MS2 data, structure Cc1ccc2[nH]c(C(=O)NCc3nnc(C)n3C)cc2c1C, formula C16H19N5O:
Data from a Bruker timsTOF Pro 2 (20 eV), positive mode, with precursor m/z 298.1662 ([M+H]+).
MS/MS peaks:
peaks = {298.167: 100, 127.098: 72, 172.076: 43, 153.078: 14, 110.072: 8, 98.072: 2}
